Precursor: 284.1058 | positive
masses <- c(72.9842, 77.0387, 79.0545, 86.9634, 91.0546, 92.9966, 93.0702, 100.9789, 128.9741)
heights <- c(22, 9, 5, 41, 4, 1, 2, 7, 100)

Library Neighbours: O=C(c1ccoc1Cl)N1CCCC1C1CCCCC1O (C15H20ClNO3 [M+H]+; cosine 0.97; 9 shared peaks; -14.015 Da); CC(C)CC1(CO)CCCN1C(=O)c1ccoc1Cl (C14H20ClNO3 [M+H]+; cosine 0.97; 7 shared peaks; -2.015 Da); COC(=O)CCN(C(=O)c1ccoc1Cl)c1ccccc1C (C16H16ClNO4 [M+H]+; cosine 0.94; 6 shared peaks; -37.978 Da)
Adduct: [M+H]+
Neutral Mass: 283.0975
Formula: C14H18ClNO3
Fragments: 128.9741 C5H2ClO2+, 100.9789 C4H2ClO+, 91.0546 C7H7+, 79.0545 C6H7+, 77.0387 C6H5+, 72.9842 C3H2Cl+
Smiles: O=C(c1ccoc1Cl)N1CCCC1C1CCCC1O
Instrument: Bruker timsTOF Pro 2
Collision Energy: 60 eV
Ccs: 158.1
